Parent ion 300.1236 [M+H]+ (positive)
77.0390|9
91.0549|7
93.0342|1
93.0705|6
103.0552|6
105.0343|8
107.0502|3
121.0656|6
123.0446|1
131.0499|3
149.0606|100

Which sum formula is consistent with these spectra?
C17H17NO4
Determine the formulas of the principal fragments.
149.0606 C9H9O2+, 121.0656 C8H9O+, 107.0502 C7H7O+, 105.0343 C7H5O+, 103.0552 C8H7+, 93.0705 C7H9+, 91.0549 C7H7+, 77.0390 C6H5+
What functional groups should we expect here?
carboxylic acid, secondary amine, benzene ring
Give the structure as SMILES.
O=C(O)c1ccc(CNCc2cccc3c2OCCO3)cc1
Name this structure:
4-({[(2,3-dihydro-1,4-benzodioxin-5-yl)methyl]amino}methyl)benzoic acid
Instrument:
Bruker timsTOF Pro 2
Energy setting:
40 eV
Collision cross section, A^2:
173.2
